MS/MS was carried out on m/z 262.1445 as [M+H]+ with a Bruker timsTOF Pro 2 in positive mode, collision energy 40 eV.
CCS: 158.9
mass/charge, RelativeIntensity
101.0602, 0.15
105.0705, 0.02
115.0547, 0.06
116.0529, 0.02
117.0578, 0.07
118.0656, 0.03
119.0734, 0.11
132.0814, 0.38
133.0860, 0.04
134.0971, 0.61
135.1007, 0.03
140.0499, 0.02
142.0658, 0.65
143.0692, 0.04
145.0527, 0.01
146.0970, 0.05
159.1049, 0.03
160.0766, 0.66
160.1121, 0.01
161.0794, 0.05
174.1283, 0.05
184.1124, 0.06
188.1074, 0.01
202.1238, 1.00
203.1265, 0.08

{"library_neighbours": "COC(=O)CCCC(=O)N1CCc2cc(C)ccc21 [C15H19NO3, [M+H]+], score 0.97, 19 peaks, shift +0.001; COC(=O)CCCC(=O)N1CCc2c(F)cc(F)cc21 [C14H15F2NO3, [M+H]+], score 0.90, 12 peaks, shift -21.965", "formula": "C15H19NO3", "smiles": "COC(=O)CCCC(=O)N1CCc2c(C)cccc21"}
